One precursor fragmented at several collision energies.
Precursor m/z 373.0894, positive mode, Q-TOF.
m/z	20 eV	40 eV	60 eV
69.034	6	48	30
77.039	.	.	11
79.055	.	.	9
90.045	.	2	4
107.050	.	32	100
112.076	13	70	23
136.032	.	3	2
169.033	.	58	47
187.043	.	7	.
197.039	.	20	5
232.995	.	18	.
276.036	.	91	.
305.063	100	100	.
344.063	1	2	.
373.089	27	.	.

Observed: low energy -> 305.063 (C11H17N2O4S2+) base peak; high energy -> 107.050 (C7H7O+) base peak.
adduct	[M+H]+
fragments	305.063 C11H17N2O4S2+; 276.036 C10H14NO4S2+; 232.995 C8H9O4S2+; 169.033 C8H9O2S+; 112.076 C6H10NO+; 107.050 C7H7O+; 77.039 C6H5+; 69.034 C4H5O+
formula	C15H20N2O5S2
smiles	Cc1ccc(S(C)(=O)=O)cc1S(=O)(=O)N1CCN(C(=O)C2CC2)C1
